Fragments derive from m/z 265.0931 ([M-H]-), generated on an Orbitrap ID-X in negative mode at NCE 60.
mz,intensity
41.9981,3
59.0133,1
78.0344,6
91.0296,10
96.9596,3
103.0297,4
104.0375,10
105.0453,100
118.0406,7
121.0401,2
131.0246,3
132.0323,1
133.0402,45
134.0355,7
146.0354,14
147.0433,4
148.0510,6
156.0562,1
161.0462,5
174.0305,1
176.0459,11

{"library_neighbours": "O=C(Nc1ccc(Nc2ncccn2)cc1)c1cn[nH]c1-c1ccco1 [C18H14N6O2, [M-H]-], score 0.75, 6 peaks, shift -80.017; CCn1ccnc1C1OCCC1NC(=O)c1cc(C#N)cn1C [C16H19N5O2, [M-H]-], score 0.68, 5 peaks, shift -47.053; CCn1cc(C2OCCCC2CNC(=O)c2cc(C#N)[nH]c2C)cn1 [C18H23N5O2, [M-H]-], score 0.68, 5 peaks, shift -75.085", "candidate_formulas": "C6H14F4N4O3 (+0.7 ppm), C10H18O8 (+0.8 ppm), C9H16F2N4OS (-3.4 ppm), C11H14N4O4 (-4.2 ppm); 10 CHNOPSFCl formulas within 5 ppm", "formula": "C11H14N4O4", "fragments": "176.0459 C8H6N3O2-, 146.0354 C7H4N3O-, 134.0355 C6H4N3O-, 133.0402 C7H5N2O-, 118.0406 C6H4N3-", "class": "Organoheterocyclic compounds > Pyrrolopyrimidines", "groups": "alcohol, secondary amine, pyrrolidine, pyrimidine", "smiles": "O=c1nc[nH]c2c(C3NC(CO)C(O)C3O)c[nH]c12", "name": "Forodesine"}
